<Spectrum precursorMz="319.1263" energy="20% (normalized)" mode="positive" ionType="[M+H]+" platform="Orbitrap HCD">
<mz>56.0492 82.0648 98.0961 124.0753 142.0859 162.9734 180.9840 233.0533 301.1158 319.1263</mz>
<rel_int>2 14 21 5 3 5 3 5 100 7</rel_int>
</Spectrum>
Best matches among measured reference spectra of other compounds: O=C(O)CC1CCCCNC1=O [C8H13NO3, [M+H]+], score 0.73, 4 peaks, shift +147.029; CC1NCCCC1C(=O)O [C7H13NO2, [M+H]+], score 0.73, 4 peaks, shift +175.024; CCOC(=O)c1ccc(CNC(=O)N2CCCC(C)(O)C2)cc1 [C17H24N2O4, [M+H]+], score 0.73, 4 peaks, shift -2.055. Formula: C14H17F3N2O3. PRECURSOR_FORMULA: C14H18F3N2O3+. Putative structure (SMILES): CC1(O)CCN(C(=O)Nc2ccc(OC(F)(F)F)cc2)CC1.
